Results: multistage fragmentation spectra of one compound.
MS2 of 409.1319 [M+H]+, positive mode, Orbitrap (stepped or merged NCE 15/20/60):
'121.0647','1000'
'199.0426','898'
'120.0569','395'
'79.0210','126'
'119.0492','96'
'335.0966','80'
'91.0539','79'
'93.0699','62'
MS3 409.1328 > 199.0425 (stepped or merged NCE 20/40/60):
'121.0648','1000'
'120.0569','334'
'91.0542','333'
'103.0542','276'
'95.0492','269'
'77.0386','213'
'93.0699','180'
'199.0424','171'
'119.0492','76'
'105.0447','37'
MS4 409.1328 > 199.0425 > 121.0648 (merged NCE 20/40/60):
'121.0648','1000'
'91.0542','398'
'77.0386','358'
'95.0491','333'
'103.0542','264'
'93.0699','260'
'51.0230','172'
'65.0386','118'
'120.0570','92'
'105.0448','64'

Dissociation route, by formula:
C20H25O7S+ -(C11H14O4)-> C9H11O3S+ -(CH2O2S)-> C8H9O+
formula: C20H24O7S
class: Phenylpropanoids and polyketides > Phenylpropanoic acids
smiles: CCOC(Cc1ccc(OCCc2ccc(OS(C)(=O)=O)cc2)cc1)C(=O)O
name: Tesaglitazar
